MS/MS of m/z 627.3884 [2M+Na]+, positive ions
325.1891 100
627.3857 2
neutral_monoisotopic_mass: 302.1994. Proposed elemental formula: C18H26N2O2. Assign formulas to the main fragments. 325.1891 C18H26N2NaO2+. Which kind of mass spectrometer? Bruker timsTOF Pro 2. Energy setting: 20/40/60 eV combined. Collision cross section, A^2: 245.1.
